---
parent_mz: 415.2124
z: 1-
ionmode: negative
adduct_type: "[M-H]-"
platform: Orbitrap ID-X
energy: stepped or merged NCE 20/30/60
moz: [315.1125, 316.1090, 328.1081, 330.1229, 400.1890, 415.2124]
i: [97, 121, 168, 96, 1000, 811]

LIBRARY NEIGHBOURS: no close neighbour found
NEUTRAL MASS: 416.2212
FORMULA: C25H28N4O2
FRAGMENTS: 400.1890 C24H24N4O2-, 330.1229 C20H16N3O2-, 328.1081 C20H14N3O2-, 316.1090 C19H14N3O2-, 315.1125 C20H15N2O2-
NEUTRAL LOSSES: CH3 (a methyl radical) to 400.1890
RDBE: 14
SMILES: COc1ccc(NC(=O)c2ccc(-c3ccncc3)c(C)c2)cc1N1CCN(C)CC1
